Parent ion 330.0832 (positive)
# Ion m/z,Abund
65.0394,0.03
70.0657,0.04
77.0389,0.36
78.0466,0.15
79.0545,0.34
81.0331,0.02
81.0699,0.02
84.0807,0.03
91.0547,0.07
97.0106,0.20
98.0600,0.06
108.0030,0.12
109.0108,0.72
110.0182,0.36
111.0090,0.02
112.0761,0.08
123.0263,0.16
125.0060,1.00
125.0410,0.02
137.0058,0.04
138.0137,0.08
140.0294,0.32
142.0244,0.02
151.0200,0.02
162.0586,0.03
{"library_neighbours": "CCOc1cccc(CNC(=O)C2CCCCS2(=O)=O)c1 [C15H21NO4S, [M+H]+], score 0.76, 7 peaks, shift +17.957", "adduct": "[M+H]+", "neutral_mass": "329.0756", "formula": "C14H19NO4S2", "fragments": "125.0060 C6H5OS+, 110.0182 C6H6S+, 109.0108 C6H5S+, 79.0545 C6H7+, 77.0389 C6H5+", "smiles": "C1C(N(C)C(=O)COc2ccc(SC)cc2)CCS1(=O)=O", "name": "N-(1,1-dioxo-1lambda6-thiolan-3-yl)-N-methyl-2-[4-(methylsulfanyl)phenoxy]acetamide", "instrument": "Bruker timsTOF Pro 2", "collision_energy": "60 eV", "ccs": "181.5"}
